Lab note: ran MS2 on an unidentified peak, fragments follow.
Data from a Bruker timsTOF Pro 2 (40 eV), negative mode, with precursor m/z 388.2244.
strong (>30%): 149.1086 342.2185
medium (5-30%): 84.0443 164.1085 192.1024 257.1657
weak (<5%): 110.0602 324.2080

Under [M+HCOO]-, neutral M equals 388.2244 - 44.9982 = 343.2262 Da.
Candidate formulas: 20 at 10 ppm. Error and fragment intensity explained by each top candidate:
C20H29N3O2 +0.6 ppm, 100%
C18H34NO3P -4.2 ppm, 100%
C13H26FN9O +5.1 ppm, 100%
Peak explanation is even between C20H29N3O2 and C18H34NO3P. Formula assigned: C20H29N3O2 (+0.6 ppm, RDBE 8).
Explained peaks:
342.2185 C20H28N3O2-, loss of formic acid from the adduct (CH2O2)
324.2080 C20H26N3O-, loss of CH4O3
257.1657 C16H21N2O-, loss of C5H9NO3
192.1024 C11H14NO2-, loss of C10H16N2O2
164.1085 C10H14NO-, loss of C11H16N2O3
149.1086 C9H13N2-, loss of C12H17NO4
84.0443 C4H6NO-, loss of C17H24N2O3
Annotated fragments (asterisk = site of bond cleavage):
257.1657 *C1CCC(C(=O)Nc2cccc(N(C)C)c2C)CC1
192.1024 *C(=O)C1CCC(NC(=O)C2CC2)CC1
164.1085 *C1CCC(NC(=O)C2CC2)CC1
149.1086 *Nc1cccc(N(C)C)c1C
The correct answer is 4-cyclopropaneamido-N-[3-(dimethylamino)-2-methylphenyl]cyclohexane-1-carboxamide, C20H29N3O2, SMILES Cc1c(NC(=O)C2CCC(NC(=O)C3CC3)CC2)cccc1N(C)C.
